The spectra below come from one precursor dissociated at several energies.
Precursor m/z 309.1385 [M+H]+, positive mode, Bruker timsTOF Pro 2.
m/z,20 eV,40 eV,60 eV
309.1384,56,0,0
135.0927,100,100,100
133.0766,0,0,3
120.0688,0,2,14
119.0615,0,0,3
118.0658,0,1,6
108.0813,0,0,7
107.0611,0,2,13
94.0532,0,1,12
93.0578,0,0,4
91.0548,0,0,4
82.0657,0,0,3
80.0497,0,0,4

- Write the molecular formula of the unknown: C14H20N4O2S
- Molecular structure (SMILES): C1CC1(C#N)CS(=O)(=O)N(C)Cc1cn2c(n1)CCCC2
